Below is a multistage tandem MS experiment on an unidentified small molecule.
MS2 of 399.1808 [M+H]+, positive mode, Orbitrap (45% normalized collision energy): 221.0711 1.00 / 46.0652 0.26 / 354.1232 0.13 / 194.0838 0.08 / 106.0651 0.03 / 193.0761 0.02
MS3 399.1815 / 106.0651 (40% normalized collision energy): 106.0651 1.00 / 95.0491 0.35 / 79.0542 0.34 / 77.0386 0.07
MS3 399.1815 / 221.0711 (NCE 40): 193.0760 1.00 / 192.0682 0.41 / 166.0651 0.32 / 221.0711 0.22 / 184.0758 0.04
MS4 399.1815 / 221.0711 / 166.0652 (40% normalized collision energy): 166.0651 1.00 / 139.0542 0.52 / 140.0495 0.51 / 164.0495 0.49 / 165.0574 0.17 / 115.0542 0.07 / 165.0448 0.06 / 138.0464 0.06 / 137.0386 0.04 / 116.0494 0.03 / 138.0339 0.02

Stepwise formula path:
C24H23N4O2+, minus C17H15N3O2 gives C7H8N+
C24H23N4O2+, minus C10H14N2O gives C14H9N2O+, minus C2HNO gives C12H8N+
{"formula": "C24H22N4O2", "smiles": "c1cc(C(=O)Nc2ccc(CC(=O)N(C)C)cc2)ccc1-n1cnc2ccccc21", "name": "4-(1H-1,3-benzodiazol-1-yl)-N-{4-[(dimethylcarbamoyl)methyl]phenyl}benzamide"}
